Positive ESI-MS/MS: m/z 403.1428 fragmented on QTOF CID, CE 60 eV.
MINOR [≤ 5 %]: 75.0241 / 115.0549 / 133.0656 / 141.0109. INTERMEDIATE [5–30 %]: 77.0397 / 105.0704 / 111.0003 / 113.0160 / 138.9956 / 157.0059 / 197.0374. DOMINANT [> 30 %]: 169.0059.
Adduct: [M+H]+
Neutral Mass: 402.1346
Precursor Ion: C21H24ClN2O4+
Fragments: 197.0374 C10H10ClO2+; 169.0059 C8H6ClO2+; 157.0059 C7H6ClO2+; 138.9956 C7H4ClO+; 77.0397 C6H5+
Formula: C21H23ClN2O4
Rdbe: 11
Groups: amide; aniline nitrogen; benzene ring; aryl chloride
Smiles: CN(C)C(=O)C1CN(Cc2cc(Cl)c3c(c2)OCCCO3)c2ccccc2O1
